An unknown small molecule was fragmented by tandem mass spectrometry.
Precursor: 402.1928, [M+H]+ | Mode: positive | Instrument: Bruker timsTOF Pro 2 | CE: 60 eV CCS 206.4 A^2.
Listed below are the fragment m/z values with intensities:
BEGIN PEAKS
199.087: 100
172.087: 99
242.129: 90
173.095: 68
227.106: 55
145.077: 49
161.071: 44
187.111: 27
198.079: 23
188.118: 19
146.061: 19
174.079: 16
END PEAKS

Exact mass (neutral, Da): 401.1852
What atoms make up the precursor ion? C23H24N5O2+
Loss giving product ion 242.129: C9H8N2O
MolecularFormula: C23H23N5O2
Identify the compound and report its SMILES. O=c1c2cccc(C)c2ncn1CCC(=O)Nc1ccc2nc(N(C)C)ccc2c1
